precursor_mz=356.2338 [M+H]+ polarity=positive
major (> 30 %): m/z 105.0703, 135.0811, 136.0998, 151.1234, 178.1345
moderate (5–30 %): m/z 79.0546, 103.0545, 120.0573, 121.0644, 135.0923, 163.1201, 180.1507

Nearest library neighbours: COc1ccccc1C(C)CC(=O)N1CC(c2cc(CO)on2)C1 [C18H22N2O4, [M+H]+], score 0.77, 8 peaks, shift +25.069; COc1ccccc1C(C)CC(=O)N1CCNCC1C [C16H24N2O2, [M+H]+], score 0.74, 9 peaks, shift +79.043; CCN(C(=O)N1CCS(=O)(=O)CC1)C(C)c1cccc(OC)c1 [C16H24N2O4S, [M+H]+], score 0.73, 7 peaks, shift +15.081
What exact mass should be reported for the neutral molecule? 355.2260
Deduce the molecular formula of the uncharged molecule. C21H29N3O2
What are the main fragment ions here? 180.1507 C10H18N3+; 178.1345 C10H16N3+; 151.1234 C9H15N2+; 136.0998 C8H12N2+; 135.0923 C8H11N2+; 135.0811 C9H11O+; 121.0644 C8H9O+; 105.0703 C8H9+
Tentative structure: C(C(=O)N1CCc2c(nc(C(C)C)n2C)C1)C(C)c1cccc(OC)c1
MS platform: Bruker timsTOF Pro 2
Collision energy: 60 eV
CCS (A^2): 179.6
